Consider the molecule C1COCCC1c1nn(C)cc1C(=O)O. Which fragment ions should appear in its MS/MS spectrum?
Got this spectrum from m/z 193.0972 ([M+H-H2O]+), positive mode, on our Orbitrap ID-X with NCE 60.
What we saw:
strong (>30%): 132.0680 [C8H8N2+] 131.0603 [C8H7N2+] 123.0551 [C6H7N2O+] 106.0650 [C7H8N+] 95.0602 [C5H7N2+] 95.0490 94.0649 80.0492 79.0540 65.0384 [C5H5+] 42.0337
medium (5-30%): 105.0445 [C6H5N2+]
